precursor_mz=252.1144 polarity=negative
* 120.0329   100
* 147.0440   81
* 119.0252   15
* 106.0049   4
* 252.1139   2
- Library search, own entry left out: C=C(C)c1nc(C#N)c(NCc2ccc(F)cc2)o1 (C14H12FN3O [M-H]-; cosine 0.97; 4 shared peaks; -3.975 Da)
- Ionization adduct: [M-H]-
- Formulas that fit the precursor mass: C7H17ClFN7 (-0.5 ppm), C15H15N3O (+0.6 ppm), C7H19N5O3S (+3.2 ppm); 10 CHNOPSFCl formulas within 10 ppm
- Formula: C15H15N3O
- Which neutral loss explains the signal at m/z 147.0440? C8H9
- Key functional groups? nitrile; benzene ring
- Which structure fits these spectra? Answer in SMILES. C(#N)c1nc(C(=C)C)oc1NCc1ccc(C)cc1
- Instrument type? Bruker timsTOF Pro 2
- Collision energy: stepped 20/40/60 eV
